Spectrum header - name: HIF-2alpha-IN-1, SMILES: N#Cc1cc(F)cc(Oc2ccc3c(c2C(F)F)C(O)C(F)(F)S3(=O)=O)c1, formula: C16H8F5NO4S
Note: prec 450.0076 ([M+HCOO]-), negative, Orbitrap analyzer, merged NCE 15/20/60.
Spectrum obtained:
strong (>30%): 136.0200 [C7H3FNO-] 354.0036 383.9942
medium (5-30%): 404.0003 [C16H7F5NO4S-]
weak (<5%): 290.0433 [C15H7F3NO2-] 208.0198 180.0251 [C12H3FN-] 315.9870
